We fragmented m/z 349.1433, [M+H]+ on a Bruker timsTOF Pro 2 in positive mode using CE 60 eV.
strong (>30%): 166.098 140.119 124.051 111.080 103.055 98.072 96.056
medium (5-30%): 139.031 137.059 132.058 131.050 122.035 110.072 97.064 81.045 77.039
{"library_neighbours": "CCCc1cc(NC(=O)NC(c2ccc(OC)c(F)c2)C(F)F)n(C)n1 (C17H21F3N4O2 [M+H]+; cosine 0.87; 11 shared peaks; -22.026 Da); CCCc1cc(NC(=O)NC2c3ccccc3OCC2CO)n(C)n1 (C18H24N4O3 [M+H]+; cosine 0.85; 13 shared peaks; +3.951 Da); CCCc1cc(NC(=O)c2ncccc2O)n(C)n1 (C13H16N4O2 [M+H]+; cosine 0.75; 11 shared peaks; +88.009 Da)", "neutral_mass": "348.1353", "formula": "C17H21ClN4O2", "fragments": "140.119 C7H14N3+; 124.051 C5H6N3O+; 98.072 C4H8N3+", "diagnostic_ions": "77.039 = phenyl", "groups": "urea, benzene ring, pyrazole, aryl chloride", "smiles": "CCCc1cc(NC(=O)NC2CCOc3c(Cl)cccc32)n(C)n1"}
